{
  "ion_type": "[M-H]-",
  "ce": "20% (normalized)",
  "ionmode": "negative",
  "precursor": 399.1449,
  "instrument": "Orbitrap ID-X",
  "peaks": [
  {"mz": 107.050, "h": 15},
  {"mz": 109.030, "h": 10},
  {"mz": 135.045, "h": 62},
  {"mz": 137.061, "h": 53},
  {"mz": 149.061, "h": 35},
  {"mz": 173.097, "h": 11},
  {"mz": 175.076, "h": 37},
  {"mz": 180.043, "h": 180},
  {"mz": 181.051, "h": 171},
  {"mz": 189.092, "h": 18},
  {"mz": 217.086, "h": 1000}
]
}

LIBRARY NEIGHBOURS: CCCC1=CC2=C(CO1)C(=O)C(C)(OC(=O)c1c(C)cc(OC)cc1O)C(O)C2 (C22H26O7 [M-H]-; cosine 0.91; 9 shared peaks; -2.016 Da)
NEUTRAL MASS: 400.1522
CANDIDATE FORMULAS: C22H24O7 (-0.1 ppm), C16H17FN10O2 (+0.4 ppm), C19H16N10O (+3.3 ppm); 67 CHNOPSFCl formulas within 5 ppm
FORMULA: C22H24O7
FRAGMENTS: 217.086 C13H13O3-; 181.051 C9H9O4-; 180.043 C9H8O4-; 175.076 C11H11O2-; 149.061 C9H9O2-; 137.061 C8H9O2-; 135.045 C8H7O2-
CLASS: Azaphilones
GROUPS: ester; ketone; phenol; alcohol; methoxy; benzene ring
SMILES: CC=CC1=CC2=C(CO1)C(=O)C(C)(OC(=O)c1c(C)cc(O)cc1OC)C(O)C2
NAME: Kasanosin C
